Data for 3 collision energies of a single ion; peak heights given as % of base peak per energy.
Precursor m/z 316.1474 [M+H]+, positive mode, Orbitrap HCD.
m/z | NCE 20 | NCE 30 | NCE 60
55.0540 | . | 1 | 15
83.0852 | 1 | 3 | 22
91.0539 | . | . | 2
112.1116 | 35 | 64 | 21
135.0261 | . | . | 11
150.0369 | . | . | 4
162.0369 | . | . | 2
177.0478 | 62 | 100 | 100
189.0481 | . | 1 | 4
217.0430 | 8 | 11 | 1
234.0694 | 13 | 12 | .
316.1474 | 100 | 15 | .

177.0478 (C9H9N2S+) becomes the base peak at high energy, while 316.1474 (C17H22N3OS+) holds that role at low energy.
Q: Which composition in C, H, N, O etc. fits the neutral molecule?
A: C17H21N3OS
Q: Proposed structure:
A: O=C(CNC1CCCCC1)Nc1nc(-c2ccccc2)cs1
Q: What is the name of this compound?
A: 2-(cyclohexylamino)-N-(4-phenyl-1,3-thiazol-2-yl)acetamide
